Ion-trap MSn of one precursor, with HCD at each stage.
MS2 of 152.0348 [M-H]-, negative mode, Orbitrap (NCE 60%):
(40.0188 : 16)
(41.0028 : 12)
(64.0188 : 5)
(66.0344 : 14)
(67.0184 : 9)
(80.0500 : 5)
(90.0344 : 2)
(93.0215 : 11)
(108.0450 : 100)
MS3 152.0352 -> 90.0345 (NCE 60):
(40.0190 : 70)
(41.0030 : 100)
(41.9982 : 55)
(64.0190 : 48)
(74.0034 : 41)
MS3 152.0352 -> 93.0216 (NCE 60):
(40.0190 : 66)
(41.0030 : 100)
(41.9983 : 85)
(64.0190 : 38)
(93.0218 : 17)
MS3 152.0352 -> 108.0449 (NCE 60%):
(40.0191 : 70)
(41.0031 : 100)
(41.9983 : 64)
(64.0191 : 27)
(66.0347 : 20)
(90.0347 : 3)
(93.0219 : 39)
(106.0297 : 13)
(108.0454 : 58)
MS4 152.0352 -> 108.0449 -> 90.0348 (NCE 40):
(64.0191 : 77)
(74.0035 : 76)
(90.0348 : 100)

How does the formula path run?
C7H6NO3- -(CH2O3)-> C6H4N-
C7H6NO3- -(C2H3O2)-> C5H3NO-
C7H6NO3- -(CO2)-> C6H6NO- -(H2O)-> C6H4N-
1. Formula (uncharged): C7H7NO3
2. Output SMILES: Cc1cc[nH]c(=O)c1C(=O)O
